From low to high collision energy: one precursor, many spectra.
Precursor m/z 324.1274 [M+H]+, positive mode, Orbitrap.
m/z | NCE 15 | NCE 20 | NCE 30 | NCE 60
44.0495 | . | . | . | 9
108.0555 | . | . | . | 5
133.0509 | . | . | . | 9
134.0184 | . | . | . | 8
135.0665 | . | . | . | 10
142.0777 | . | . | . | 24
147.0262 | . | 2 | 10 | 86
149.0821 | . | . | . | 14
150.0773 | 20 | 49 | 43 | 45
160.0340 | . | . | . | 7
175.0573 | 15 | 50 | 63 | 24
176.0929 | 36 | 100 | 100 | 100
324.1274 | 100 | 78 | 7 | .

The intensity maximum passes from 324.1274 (C17H18N5S+) at low energy to 176.0929 (C8H10N5+) at high energy.
{"fragments": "176.0929 C8H10N5+, 175.0573 C11H11S+, 150.0773 C6H8N5+, 147.0262 C9H7S+", "formula": "C17H17N5S", "smiles": "CC(Cc1csc2ccccc12)Nc1ncnc2c1ncn2C"}
